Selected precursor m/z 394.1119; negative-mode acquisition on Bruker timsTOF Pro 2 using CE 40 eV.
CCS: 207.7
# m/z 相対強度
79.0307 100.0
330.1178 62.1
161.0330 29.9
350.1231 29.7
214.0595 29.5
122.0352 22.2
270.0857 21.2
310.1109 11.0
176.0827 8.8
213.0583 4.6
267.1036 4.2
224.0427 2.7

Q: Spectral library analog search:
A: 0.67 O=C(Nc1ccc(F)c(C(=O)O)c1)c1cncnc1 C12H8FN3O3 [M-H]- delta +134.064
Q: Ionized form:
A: [M-H]-
Q: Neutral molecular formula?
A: C17H16F3N5O3
Q: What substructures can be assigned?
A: carboxylic acid, amide, pyridine, piperidine, trifluoromethyl
Q: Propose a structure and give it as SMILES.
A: O=C(O)c1cnc(C(=O)NC2CCN(c3ccc(C(F)(F)F)cn3)CC2)cn1
